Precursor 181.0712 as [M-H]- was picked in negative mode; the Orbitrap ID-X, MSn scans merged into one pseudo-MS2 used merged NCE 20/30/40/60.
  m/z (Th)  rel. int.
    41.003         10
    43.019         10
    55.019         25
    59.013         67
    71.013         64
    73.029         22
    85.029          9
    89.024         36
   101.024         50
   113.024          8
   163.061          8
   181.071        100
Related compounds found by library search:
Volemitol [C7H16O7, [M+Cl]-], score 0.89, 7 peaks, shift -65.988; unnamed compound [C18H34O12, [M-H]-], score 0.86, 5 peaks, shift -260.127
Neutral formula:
C6H14O6
NP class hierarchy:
Carbohydrates > Saccharides
Putative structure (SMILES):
OCC(O)C(O)C(O)C(O)CO
Producer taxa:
Theonella swinhoei, Aronia melanocarpa, among others
